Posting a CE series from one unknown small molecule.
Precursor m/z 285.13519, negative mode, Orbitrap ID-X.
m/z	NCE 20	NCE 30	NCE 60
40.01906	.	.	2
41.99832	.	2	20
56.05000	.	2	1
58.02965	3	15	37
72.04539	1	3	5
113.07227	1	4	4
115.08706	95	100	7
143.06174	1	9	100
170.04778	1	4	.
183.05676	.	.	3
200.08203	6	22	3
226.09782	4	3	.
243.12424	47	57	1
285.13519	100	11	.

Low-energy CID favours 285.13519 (C15H17N4O2-), whereas high-energy CID favours 143.06174 (C9H7N2-).
1. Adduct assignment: [M-H]-
2. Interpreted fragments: 243.12424 C13H15N4O-; 200.08203 C11H10N3O-; 143.06174 C9H7N2-; 115.08706 C5H11N2O-; 58.02965 C2H4NO-; 41.99832 CNO-
3. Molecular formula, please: C15H18N4O2
4. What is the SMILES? CC(=O)NCCN(C)C(=O)c1ccccc1-c1ncc[nH]1
